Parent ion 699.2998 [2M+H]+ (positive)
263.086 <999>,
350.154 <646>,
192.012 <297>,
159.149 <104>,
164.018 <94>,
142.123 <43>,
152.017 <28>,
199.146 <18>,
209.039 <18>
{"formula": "C17H23N3O3S", "precursor_ion": "C34H47N6O6S2+", "fragments": "192.012 C9H6NO2S+, 159.149 C8H19N2O+, 142.123 C8H16NO+", "smiles": "CC(C)(CNC(=O)Cn1ccc(=O)c2sccc21)N1CCOCC1", "instrument": "Bruker timsTOF Pro 2", "collision_energy": "60 eV", "ccs": "261.0"}
